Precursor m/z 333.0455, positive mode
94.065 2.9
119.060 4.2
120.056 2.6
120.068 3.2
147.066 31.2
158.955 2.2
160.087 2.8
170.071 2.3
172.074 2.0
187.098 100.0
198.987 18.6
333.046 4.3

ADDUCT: [M+H]+
NEUTRAL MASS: 332.0385
FORMULA: C13H13BrN6
FRAGMENTS: 198.987 C7H8BrN2+, 187.098 C10H11N4+, 147.066 C7H7N4+, 120.068 C7H8N2+, 119.060 C7H7N2+
SMILES: c1(Br)cnn(CC2CN(c3nccn4nccc34)C2)c1
NAME: 4-bromo-1-[(1-{pyrazolo[1,5-a]pyrazin-4-yl}azetidin-3-yl)methyl]-1H-pyrazole
INSTRUMENT: Orbitrap ID-X
COLLISION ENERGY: NCE 45%
